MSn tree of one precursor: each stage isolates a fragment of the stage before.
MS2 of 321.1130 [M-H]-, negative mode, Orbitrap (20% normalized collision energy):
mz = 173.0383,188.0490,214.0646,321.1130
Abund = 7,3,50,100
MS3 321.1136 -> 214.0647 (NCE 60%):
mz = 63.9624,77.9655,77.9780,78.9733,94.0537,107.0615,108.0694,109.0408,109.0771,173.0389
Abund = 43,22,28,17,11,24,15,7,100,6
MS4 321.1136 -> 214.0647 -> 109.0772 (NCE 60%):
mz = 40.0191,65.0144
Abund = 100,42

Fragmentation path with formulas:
C13H17N6O2S- -(C5H5N3)-> C8H12N3O2S- -(C2H3NO2S)-> C6H9N2-
1. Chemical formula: C13H18N6O2S
2. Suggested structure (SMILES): Cc1nn(C)c(C)c1S(=O)(=O)NC1CN(c2cnccn2)C1
3. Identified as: 1,3,5-trimethyl-N-[1-(pyrazin-2-yl)azetidin-3-yl]-1H-pyrazole-4-sulfonamide
